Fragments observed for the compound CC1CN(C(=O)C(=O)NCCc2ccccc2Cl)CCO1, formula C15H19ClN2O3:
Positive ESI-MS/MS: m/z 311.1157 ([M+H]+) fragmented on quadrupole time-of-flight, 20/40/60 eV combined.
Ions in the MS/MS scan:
> 77.039 | 11 = C6H5+
> 102.092 | 25 = C5H12NO+
> 103.055 | 32 = C8H7+
> 128.072 | 10 = C6H10NO2+
> 139.032 | 46 = C8H8Cl+
> 253.075 | 100 = C12H14ClN2O2+
> 293.106 | 16 = C15H18ClN2O2+
> 311.116 | 39 = C15H20ClN2O3+
